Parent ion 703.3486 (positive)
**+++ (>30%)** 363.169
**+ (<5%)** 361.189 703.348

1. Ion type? [2M+Na]+
2. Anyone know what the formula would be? C20H24N2O3
3. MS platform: Bruker timsTOF Pro 2
4. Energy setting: 20 eV
5. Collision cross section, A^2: 279.3
